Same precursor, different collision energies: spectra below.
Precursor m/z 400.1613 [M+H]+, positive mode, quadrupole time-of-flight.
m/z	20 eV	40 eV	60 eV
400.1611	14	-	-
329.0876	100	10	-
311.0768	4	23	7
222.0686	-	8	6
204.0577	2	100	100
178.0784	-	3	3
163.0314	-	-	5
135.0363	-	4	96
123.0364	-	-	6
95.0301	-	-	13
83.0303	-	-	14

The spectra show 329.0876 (C16H14FN4OS+) as the strongest signal at low energy, with 204.0577 (C10H7FN3O+) taking its place at high energy.
fragments	329.0876 C16H14FN4OS+, 311.0768 C16H12FN4S+, 204.0577 C10H7FN3O+, 95.0301 C6H4F+
formula	C20H22FN5OS
smiles	Cc1nc(C(=O)NCC(c2cccs2)N2CCCC2)nn1-c1ccc(F)cc1
name	1-(4-fluorophenyl)-5-methyl-N-[2-(pyrrolidin-1-yl)-2-(thiophen-2-yl)ethyl]-1H-1,2,4-triazole-3-carboxamide
